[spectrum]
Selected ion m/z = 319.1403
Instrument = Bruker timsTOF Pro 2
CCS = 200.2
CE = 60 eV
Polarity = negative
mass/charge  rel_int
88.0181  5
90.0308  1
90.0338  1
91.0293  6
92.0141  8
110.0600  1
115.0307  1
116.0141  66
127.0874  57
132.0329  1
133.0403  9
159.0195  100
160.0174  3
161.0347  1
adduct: [M-H]-
neutral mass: 320.1485
precursor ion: C15H19N4O4-
fragments: 159.0195 C8H3N2O2-; 133.0403 C7H5N2O-; 127.0874 C6H11N2O-; 116.0141 C7H2NO-; 91.0293 C5H3N2-
formula: C15H20N4O4
rdbe: 8
groups: ester; amide; methoxy; urea; pyridine; piperidine
smiles: COC(=O)Cc1cccc(NC(=O)N2CCCC(C(N)=O)C2)n1
name: methyl 2-{6-[(3-carbamoylpiperidine-1-carbonyl)amino]pyridin-2-yl}acetate
